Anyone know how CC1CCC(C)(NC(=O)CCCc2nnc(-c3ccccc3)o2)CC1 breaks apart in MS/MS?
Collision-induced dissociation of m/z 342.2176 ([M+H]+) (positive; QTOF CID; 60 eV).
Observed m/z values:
S (>30%): 105.035	187.087
M (5-30%): 77.039	104.050	119.061	130.066	145.040	159.093	161.072	215.082
W (<5%): 145.078
